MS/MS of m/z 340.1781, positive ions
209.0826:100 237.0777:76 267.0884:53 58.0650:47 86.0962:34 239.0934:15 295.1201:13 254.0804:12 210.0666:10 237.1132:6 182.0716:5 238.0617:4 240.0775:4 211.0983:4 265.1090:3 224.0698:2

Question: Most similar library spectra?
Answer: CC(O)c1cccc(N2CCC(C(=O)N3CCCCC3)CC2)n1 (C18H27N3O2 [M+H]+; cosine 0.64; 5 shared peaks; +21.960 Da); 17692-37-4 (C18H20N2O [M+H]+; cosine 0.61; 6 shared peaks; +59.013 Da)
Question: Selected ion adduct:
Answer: [M+H]+
Question: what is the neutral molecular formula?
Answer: C18H21N5O2
Question: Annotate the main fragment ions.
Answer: 267.0884 C14H11N4O2+; 237.0777 C13H9N4O+; 209.0826 C12H9N4+; 86.0962 C5H12N+; 58.0650 C3H8N+
Question: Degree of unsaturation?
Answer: 11
Question: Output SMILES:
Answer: CN(C)CCCNc1ccn2ncc(-c3ccc4c(c3)OCO4)c2n1
Question: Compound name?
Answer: RET-IN-3
Question: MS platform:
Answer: Orbitrap ID-X
Question: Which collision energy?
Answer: NCE 60%
